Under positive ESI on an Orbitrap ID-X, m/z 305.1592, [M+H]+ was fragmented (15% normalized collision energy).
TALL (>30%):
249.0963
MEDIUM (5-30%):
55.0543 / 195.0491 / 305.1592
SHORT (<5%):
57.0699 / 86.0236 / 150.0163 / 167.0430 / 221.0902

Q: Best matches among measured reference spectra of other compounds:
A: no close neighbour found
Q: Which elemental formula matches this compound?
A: C13H19F3N4O
Q: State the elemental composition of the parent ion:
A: C13H20F3N4O+
Q: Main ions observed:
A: 249.0963 C9H12F3N4O+, 195.0491 C5H6F3N4O+, 55.0543 C4H7+
Q: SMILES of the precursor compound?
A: CC(C)(C)n1cc(C(=O)N(CC(F)(F)F)C2CCC2)nn1
